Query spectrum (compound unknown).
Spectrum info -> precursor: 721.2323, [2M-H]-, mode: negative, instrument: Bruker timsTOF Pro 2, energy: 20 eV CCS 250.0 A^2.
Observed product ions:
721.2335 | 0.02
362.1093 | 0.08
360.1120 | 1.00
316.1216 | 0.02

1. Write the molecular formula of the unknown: C18H20ClN3O3
2. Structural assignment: C1CCCN(C(=O)c2cc(C(=O)O)nn2C)C(c2ccc(Cl)cc2)C1
